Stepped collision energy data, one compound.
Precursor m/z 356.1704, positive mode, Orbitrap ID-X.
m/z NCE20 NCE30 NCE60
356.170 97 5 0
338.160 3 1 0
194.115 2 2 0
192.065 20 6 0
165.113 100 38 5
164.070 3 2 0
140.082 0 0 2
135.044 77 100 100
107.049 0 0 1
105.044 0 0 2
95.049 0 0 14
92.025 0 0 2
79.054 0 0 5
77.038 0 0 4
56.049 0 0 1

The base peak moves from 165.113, C8H13N4+, at the lowest energy to 135.044, C8H7O2+, at the highest.
Question: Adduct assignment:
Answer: [M+H]+
Question: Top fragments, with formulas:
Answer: 192.065 C10H10NO3+, 165.113 C8H13N4+, 135.044 C8H7O2+, 95.049 C6H7O+
Question: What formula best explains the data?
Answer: C18H21N5O3
Question: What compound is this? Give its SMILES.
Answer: c1ccc(OC)c(C(=O)NCC(=O)N2CCn3c(nnc3C3CC3)C2)c1
